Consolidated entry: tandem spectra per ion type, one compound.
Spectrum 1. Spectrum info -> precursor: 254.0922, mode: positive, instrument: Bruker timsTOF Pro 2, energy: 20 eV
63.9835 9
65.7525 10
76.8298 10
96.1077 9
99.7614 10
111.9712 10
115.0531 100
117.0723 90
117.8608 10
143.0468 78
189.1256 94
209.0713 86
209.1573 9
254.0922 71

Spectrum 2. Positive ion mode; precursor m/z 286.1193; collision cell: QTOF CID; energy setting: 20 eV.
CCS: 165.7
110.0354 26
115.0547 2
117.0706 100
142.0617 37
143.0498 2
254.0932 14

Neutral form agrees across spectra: 285.1111 from 254.0922 as [M+H-CH3OH]+; 285.1120 from 286.1193 as [M+H]+.
FORMULA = C15H15N3O3
FRAGMENTS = from the [M+H]+ precursor, 254.0932 C14H12N3O2+; 142.0617 C5H8N3O2+; 117.0706 C9H9+; 110.0354 C4H4N3O+
SMILES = COC(=O)c1n[nH]cc1NC(=O)C1CCc2ccccc21
NAME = methyl 4-(2,3-dihydro-1H-indene-1-amido)-1H-pyrazole-3-carboxylate
